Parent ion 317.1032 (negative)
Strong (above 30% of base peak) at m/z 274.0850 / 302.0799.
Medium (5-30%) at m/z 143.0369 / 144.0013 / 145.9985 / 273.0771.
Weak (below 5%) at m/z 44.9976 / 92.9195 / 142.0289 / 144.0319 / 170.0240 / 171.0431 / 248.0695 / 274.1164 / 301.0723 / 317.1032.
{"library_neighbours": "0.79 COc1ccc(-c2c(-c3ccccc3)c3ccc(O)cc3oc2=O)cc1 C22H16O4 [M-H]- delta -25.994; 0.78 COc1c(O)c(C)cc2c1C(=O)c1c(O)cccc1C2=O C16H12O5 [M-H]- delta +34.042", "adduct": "[M-H]-", "formula": "C18H14N4O2", "fragments": "302.0799 C17H10N4O2-; 273.0771 C16H9N4O-", "smiles": "COc1cccc(-c2cc(=O)n3[nH]c(-c4ccccc4)nc3n2)c1", "instrument": "Orbitrap ID-X", "collision_energy": "60% (normalized)"}
